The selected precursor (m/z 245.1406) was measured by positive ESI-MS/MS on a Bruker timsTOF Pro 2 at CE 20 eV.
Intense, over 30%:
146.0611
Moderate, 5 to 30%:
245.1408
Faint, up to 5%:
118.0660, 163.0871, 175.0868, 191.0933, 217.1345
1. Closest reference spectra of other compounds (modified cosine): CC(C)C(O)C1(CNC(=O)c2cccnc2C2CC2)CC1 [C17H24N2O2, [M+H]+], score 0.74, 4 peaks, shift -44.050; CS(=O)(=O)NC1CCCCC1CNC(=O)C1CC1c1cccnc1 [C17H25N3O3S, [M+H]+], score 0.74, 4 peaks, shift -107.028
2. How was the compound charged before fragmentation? [M+H]+
3. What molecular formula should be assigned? C13H16N4O
4. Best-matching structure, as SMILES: Oc1ccc(-n2cc(CNCC3CC3)nn2)cc1
